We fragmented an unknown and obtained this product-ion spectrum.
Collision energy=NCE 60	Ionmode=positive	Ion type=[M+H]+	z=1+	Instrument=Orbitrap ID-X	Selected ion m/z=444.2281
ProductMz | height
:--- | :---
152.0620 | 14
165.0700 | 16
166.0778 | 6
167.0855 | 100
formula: C27H29N3O3
smiles: CCOc1ccc(N2CC(CNC(=O)NC(c3ccccc3)c3ccccc3)CC2=O)cc1
